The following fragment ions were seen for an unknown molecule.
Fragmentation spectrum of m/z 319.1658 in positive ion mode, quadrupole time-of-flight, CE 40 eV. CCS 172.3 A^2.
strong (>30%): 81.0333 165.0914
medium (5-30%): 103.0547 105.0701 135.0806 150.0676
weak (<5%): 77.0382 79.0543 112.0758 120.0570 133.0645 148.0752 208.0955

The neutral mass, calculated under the [M+H]+ assumption, is 319.1658 - 1.0073 = 318.1585 Da.
Mass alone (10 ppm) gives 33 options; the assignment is C17H22N2O4, error +1.8 ppm, RDBE 8.
Can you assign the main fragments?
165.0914 C10H13O2+, loss of C7H10N2O2
150.0676 C9H10O2+, loss of C8H13N2O2
135.0806 C9H11O+, loss of C8H12N2O3
120.0570 C8H8O+, loss of C9H15N2O3
105.0701 C8H9+, loss of C9H14N2O4
103.0547 C8H7+, loss of C9H16N2O4
81.0333 C5H5O+, loss of C12H18N2O3
79.0543 C6H7+, loss of C11H16N2O4
Substructure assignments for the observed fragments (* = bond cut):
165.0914 *CCc1ccc(OC)cc1OC
150.0676 *Cc1ccc(OC)cc1OC
81.0333 *Cc1ccco1
The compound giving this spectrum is 1-[2-(2,4-dimethoxyphenyl)ethyl]-3-[(furan-2-yl)methyl]-3-methylurea, C17H22N2O4, SMILES COc1ccc(CCNC(=O)N(C)Cc2ccco2)c(OC)c1.
